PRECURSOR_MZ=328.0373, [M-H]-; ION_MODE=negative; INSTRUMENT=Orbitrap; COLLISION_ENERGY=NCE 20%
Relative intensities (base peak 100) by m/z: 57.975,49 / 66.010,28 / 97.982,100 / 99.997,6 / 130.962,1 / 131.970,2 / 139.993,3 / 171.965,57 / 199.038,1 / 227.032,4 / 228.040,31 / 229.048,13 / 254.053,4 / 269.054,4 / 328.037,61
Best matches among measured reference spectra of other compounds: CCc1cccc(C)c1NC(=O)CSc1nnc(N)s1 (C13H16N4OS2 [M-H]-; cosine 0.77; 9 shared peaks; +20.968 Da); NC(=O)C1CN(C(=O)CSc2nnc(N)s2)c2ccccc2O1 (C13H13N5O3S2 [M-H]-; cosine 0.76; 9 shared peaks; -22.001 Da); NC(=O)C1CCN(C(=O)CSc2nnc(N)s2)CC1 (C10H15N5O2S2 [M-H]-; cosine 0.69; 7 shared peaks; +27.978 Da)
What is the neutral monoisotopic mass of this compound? 329.0439
Which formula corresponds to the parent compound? C11H15N5OS3
Annotated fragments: 171.965 C4H2N3OS2-, 97.982 C2N3S-, 57.975 CNS-
Annotation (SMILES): CC(C)(C)c1csc(NC(=O)CSc2nnc(N)s2)n1
